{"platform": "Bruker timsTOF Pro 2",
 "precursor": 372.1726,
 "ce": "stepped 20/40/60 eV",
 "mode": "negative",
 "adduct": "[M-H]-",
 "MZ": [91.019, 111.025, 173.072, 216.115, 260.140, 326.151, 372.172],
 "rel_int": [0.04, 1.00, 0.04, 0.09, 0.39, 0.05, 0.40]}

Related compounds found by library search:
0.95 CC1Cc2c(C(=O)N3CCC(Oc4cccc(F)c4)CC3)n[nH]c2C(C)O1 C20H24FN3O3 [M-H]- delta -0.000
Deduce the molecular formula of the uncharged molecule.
C20H24FN3O3
From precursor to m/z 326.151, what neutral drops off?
C2H3F
Structural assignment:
CC1Cc2c(C(=O)N3CCC(Oc4ccccc4F)CC3)n[nH]c2C(C)O1
